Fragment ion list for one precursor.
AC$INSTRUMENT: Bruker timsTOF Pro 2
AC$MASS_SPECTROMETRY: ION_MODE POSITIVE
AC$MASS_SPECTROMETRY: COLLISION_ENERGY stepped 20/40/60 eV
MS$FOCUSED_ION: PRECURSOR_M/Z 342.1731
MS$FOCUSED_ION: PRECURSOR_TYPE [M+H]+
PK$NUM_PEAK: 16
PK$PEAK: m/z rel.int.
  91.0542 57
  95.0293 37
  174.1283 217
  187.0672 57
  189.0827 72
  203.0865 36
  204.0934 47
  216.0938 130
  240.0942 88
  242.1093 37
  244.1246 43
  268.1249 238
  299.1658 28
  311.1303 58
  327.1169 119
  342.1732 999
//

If [M+H]+ is correct, the neutral compound is 342.1731 - 1.0073 = 341.1658 Da.
Tolerance 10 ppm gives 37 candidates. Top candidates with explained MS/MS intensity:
C18H20FN5O +1.9 ppm, 91%
C11H28N5O3PS +2.3 ppm, 80%
C10H24FN7O3S +3.8 ppm, 83%
C13H23N7O2S +7.1 ppm, 85%
Formula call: C18H20FN5O | +1.9 ppm | RDBE 11
Taking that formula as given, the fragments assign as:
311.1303 C17H16FN4O+, loss of methylamine (CH5N)
268.1249 C16H15FN3+, loss of C2H6N2O
240.0942 C14H11FN3+, loss of C4H10N2O
216.0938 C12H11FN3+, loss of C6H10N2O
189.0827 C11H10FN2+, loss of C7H11N3O
Top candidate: (3aR,7aS)-5-[6-(3-fluorophenyl)-4-methylpyridazin-3-yl]-1-methyl-octahydro-1H-imidazo[4,5-c]pyridin-2-one, C18H20FN5O, SMILES Cc1cc(-c2cccc(F)c2)nnc1N1CCC2C(C1)NC(=O)N2C
